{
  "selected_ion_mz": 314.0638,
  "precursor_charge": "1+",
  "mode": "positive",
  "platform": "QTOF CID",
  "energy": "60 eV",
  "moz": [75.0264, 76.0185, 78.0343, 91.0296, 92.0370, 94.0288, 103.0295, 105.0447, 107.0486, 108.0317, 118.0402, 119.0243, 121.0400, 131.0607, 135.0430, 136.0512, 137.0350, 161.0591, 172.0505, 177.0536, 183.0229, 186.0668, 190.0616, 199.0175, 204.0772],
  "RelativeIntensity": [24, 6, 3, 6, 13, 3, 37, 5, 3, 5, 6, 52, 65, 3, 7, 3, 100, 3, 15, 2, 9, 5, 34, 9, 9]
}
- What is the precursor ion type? [M+H]+
- exact_mass_neutral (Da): 313.0555
- Formula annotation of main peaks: 186.0668 C10H8N3O+, 118.0402 C6H4N3+, 108.0317 C5H4N2O+, 94.0288 C5H4NO+, 92.0370 C5H4N2+, 91.0296 C5H3N2+, 76.0185 C5H2N+, 75.0264 C3H7S+
- How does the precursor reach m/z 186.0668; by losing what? C2H8O2S2
- Predicted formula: C12H15N3O3S2
- Which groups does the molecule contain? thioether; pyridine
- Candidate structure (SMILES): CSC(C)Cc1nc(-c2ccnc(S(C)(=O)=O)c2)no1
